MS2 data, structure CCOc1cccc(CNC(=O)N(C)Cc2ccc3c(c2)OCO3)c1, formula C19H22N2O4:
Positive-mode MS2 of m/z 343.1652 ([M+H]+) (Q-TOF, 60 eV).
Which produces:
30-100%:
135.044
5-30%:
77.039 79.054 105.034
0-5%:
107.050
CCS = 259.1
